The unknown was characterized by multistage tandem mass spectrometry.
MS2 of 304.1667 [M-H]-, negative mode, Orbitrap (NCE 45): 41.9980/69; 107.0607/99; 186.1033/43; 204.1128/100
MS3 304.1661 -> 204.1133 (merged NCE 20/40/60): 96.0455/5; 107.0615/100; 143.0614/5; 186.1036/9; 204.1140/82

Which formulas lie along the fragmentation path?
C16H22N3O3- -(C5H8O2)-> C11H14N3O-
{"formula": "C16H23N3O3", "smiles": "CC(C)(C)OC(=O)N1CCC(C(=O)Nc2ccccc2N)C1", "name": "tert-butyl 3-[(2-aminophenyl)carbamoyl]pyrrolidine-1-carboxylate"}
